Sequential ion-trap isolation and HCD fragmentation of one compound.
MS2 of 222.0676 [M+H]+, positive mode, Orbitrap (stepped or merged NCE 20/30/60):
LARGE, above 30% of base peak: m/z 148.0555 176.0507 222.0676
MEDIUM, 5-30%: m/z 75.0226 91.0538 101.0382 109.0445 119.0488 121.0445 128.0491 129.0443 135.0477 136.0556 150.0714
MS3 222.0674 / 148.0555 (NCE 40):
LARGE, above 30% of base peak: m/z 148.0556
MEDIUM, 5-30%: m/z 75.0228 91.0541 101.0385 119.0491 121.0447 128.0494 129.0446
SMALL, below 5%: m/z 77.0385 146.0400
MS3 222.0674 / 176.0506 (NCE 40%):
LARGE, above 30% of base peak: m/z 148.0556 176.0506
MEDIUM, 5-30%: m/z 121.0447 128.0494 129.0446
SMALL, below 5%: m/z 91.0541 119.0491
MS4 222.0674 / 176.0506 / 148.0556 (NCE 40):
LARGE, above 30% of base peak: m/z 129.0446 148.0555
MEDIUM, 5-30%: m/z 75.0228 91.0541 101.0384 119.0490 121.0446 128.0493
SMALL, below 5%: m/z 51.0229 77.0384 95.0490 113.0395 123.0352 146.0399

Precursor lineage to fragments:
C10H9FN3O2+, minus H2N2O gives C10H7FNO+, minus CO gives C9H7FN+
Formula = C10H8FN3O2
Smiles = c1cc(F)cc(C)c1-n1cc(C(=O)O)nn1
Name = 1-(4-fluoro-2-methylphenyl)-1H-1,2,3-triazole-4-carboxylic acid
